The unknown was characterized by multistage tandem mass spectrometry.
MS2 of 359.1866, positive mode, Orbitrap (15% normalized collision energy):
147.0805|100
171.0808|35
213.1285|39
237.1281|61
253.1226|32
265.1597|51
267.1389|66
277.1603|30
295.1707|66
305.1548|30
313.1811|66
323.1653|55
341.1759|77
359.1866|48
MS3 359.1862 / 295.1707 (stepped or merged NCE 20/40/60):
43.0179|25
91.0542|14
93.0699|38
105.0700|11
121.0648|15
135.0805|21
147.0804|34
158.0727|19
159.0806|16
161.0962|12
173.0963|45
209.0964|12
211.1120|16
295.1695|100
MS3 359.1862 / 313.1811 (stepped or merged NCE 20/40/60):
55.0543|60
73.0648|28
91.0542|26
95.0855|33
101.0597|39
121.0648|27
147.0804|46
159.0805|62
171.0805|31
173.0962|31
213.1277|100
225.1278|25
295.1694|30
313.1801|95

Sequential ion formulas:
C21H27O5+, minus CH4O3 gives C20H23O2+
C21H27O5+, minus CH2O2 gives C20H25O3+
adduct: [M+H]+
formula: C21H26O5
name: prednisone
smiles: CC12C=CC(=O)C=C1CCC1C2C(=O)CC2(C)C1CCC2(O)C(=O)CO
